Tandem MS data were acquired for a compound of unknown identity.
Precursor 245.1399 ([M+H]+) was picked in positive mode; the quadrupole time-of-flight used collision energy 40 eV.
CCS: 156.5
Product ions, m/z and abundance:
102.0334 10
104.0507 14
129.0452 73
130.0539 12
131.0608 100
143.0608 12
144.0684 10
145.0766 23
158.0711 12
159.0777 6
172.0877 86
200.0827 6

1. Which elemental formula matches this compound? C13H16N4O
2. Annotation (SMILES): CCNC(=O)CN(C)c1cnc2ccccc2n1
